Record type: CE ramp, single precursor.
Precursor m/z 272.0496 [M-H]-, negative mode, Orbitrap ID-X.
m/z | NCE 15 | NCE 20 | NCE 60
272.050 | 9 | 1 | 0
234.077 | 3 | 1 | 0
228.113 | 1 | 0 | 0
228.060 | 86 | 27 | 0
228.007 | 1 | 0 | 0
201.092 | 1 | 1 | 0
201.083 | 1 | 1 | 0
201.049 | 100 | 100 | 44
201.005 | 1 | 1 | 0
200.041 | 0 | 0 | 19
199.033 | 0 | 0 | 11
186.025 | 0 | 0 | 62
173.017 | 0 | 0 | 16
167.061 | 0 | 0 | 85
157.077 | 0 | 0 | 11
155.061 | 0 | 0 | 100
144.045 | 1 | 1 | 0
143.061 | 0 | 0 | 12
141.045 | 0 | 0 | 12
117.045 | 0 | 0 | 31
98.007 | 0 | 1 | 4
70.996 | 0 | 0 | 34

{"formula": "C13H11N3O2S", "smiles": "Cc1ncsc1-c1nc2ccccc2n1CC(=O)O"}
